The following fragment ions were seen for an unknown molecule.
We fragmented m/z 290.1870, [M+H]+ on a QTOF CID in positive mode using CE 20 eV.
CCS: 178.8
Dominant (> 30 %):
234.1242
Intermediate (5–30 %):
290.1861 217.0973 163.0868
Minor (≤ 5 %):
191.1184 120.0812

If [M+H]+ is correct, the neutral compound is 290.1870 - 1.0073 = 289.1797 Da.
formula_candidates=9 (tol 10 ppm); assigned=C16H23N3O2; error=+2.4 ppm; rdbe=7
Observed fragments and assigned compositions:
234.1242 C12H16N3O2+, loss of butene (C4H8)
217.0973 C12H13N2O2+, loss of C4H11N
191.1184 C11H15N2O+, loss of C5H9NO
163.0868 C9H11N2O+, loss of C7H13NO
Product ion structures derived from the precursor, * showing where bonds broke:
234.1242 *NC(=O)c1ccc(NC2CCN(C)C2=O)cc1
217.0973 *C(=O)c1ccc(NC2CCN(C)C2=O)cc1
191.1184 *Nc1ccc(C(=O)NC(C)(C)C)cc1
The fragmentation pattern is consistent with CN1CCC(Nc2ccc(C(=O)NC(C)(C)C)cc2)C1=O, formula C16H23N3O2.
